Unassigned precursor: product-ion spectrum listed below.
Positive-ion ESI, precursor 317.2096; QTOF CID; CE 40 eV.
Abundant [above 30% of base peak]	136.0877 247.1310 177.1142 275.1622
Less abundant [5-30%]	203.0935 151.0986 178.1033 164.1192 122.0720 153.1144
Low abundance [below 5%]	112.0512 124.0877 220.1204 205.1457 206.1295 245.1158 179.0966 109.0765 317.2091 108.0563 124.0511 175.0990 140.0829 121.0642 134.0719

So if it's [M+H]+, the molecule itself is 317.2096 - 1.0073 = 316.2023 Da.
Of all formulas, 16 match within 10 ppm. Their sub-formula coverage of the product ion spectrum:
C13H25FN6O2 +0.1 ppm, 44%
C14H29N4O2P -1.5 ppm, 45%
C8H26ClFN10 +2.8 ppm, 40%
C16H24N6O +3.7 ppm, 94%
C13H28N6OS -7.0 ppm, 45%
C16H24N6O is favoured by the fragmentation data (+3.7 ppm; RDBE 8).
Annotated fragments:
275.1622 C13H19N6O+, loss of propene (C3H6)
247.1310 C11H15N6O+, loss of C5H10
177.1142 C9H13N4+, loss of C7H12N2O
151.0986 C7H11N4+, loss of C9H14N2O
136.0877 C7H10N3+, loss of C9H15N3O
Suggested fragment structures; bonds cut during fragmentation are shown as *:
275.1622 *n1cnnc1C1CCCN(c2cc(OCC)ncn2)C1
247.1310 *Oc1cc(N2CCCC(c3nncn3*)C2)ncn1
151.0986 *N1CCCC(c2nncn2*)C1
Confirmed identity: 4-ethoxy-6-{3-[4-(propan-2-yl)-4H-1,2,4-triazol-3-yl]piperidin-1-yl}pyrimidine, C16H24N6O, c1c(OCC)ncnc1N1CCCC(c2nncn2C(C)C)C1
